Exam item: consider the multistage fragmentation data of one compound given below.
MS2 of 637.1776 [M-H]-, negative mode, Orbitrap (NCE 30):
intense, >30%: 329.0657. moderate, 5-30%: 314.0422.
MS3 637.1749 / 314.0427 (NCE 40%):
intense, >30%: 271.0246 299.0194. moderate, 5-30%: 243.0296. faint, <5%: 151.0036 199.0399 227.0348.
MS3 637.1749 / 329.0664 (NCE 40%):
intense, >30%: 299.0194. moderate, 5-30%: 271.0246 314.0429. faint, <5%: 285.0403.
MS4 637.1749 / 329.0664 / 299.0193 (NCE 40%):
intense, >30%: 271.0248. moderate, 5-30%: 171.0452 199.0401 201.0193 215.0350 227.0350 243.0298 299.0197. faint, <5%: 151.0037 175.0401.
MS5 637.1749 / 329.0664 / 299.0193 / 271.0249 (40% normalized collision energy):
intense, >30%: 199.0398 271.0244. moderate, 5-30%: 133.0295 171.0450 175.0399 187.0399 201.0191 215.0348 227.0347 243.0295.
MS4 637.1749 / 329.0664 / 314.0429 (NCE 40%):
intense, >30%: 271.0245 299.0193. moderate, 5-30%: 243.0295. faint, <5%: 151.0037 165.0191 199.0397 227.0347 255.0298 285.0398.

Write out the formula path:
C29H33O16-, minus C13H23O9 gives C16H10O7-
C29H33O16-, minus C12H20O9 gives C17H13O7-, minus C2H6 gives C15H7O7-, minus CO gives C14H7O6-
C29H33O16-, minus C12H20O9 gives C17H13O7-, minus CH3 gives C16H10O7-
{"formula": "C29H34O16", "smiles": "COc1cc(O)c2c(=O)c(OC3OC(COC4OC(C)C(O)C(O)C4O)C(O)C(O)C3O)c(-c3ccc(OC)c(O)c3)oc2c1", "name": "Ombuoside"}
